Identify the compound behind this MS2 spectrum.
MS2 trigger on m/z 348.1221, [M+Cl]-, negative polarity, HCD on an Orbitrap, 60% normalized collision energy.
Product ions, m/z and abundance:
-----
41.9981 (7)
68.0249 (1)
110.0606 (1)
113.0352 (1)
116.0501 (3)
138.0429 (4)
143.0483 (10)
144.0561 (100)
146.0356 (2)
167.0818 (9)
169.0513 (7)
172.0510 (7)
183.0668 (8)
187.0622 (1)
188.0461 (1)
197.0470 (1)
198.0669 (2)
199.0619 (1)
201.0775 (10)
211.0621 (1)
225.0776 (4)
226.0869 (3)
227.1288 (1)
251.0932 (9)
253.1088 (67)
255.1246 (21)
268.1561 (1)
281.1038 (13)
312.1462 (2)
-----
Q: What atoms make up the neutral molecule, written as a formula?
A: C16H19N5O2
Q: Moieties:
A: amide, benzene ring, piperidine
Q: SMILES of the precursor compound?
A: C1CCCC(C(=O)NC)N1C(=O)c1cccc(-c2ncn[nH]2)c1
